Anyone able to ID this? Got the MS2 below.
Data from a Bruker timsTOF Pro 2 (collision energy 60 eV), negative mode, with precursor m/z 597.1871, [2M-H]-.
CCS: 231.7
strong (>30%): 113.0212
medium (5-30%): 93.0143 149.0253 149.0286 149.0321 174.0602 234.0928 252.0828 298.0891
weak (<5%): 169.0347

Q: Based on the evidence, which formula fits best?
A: C14H15F2NO4
Q: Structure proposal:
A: O=C(O)CN(C(=O)c1cc(F)ccc1F)C1CCOCC1
